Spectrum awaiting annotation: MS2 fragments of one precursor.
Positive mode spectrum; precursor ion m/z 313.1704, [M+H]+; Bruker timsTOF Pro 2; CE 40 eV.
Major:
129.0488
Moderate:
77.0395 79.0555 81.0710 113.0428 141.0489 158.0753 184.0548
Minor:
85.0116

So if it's [M+H]+, the molecule itself is 313.1704 - 1.0073 = 312.1631 Da.
29 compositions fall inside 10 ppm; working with C14H24N4O2S (+3.6 ppm; RDBE 5).
Working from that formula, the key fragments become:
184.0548 C7H10N3OS+, loss of C7H15NO
158.0753 C6H12N3S+, loss of C8H13NO2
141.0489 C6H9N2S+, loss of C8H16N2O2
129.0488 C5H9N2S+, loss of C9H16N2O2
81.0710 C6H9+, loss of C8H16N4O2S
79.0555 C6H7+, loss of C8H18N4O2S
77.0395 C6H5+, loss of C8H20N4O2S
Assigned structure COCC1(CNC(=O)NCc2nnc(C(C)C)s2)CCC1; molecular formula C14H24N4O2S.
